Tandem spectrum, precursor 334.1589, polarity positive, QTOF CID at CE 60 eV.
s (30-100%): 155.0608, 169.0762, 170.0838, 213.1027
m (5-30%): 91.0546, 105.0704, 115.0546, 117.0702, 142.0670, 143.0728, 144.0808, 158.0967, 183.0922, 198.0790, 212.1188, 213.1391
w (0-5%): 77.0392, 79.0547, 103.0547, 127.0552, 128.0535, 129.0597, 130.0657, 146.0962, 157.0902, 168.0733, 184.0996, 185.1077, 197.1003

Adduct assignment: [M+H]+
Molecular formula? C17H23N3O2S
Ring/double-bond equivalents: 8
Enter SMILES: Cc1cc(C)cc(-n2nc(C(=O)NCC(C)S(C)=O)cc2C)c1
